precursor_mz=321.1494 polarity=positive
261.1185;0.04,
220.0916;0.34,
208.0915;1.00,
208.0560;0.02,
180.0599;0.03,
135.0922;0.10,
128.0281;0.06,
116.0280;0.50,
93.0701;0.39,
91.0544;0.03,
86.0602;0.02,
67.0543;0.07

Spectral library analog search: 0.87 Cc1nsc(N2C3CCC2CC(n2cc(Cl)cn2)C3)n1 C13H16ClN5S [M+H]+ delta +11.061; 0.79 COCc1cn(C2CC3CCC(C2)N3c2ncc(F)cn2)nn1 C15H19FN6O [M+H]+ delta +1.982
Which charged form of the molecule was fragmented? [M+H]+
Which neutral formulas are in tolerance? C8H19F3N6O4 (+0.4 ppm), C14H20N6OS (+0.6 ppm), C9H20F4N6S (+4.7 ppm); 23 CHNOPSFCl formulas within 5 ppm
What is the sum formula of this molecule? C14H20N6OS
Deduce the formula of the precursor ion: C14H21N6OS+
Can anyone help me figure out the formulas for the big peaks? 116.0280 C3H6N3S+; 93.0701 C7H9+; 67.0543 C5H7+
Count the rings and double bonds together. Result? 8
List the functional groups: methoxy, piperidine, pyrrolidine
Translate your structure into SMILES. C1CC2CC(n3cc(COC)nn3)CC1N2c1nc(C)ns1
MS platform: Orbitrap ID-X
Which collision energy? 30% (normalized)
